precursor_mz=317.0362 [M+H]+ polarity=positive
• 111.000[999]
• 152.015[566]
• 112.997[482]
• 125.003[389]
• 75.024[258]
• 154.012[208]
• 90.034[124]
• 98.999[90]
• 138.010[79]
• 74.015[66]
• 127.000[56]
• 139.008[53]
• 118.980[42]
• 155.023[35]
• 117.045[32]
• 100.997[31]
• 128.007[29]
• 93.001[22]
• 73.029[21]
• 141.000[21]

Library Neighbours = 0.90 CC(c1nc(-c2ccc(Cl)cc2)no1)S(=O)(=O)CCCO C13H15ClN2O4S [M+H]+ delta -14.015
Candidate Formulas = C11H11ClFN4O2P (-0.9 ppm), C12H13ClN2O4S (+1.5 ppm), C9H15F2N2O2PS2 (+2.7 ppm), C10H12N4O4S2 (-3.4 ppm), C15H12ClF3S (-3.5 ppm); 90 CHNOPSFCl formulas within 10 ppm
Formula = C12H13ClN2O4S
Smiles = CC(c1nc(-c2ccc(Cl)cc2)no1)S(=O)(=O)CCO
Instrument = Bruker timsTOF Pro 2
Collision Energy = 60 eV
Ccs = 167.9
